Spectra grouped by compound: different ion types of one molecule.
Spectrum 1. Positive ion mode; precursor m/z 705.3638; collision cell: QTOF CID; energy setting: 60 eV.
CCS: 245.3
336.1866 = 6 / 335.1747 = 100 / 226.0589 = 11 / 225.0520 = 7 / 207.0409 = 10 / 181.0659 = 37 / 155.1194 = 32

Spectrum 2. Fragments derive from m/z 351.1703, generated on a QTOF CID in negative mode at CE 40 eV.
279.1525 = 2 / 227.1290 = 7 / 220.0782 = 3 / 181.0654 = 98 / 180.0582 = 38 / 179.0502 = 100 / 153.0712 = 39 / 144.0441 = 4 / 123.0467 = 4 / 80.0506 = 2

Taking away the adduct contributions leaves 352.1783 from 705.3638 as [2M+H]+; 352.1776 from 351.1703 as [M-H]-.
1. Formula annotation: C21H24N2O3
2. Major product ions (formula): from the [2M+H]+ precursor, 335.1747 C21H23N2O2+, 181.0659 C13H9O+, 155.1194 C8H15N2O+
3. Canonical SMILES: CN(C)CC1CCN(C(=O)c2ccccc2-c2ccccc2C(=O)O)C1
4. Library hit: 2'-{3-[(dimethylamino)methyl]pyrrolidine-1-carbonyl}-[1,1'-biphenyl]-2-carboxylic acid
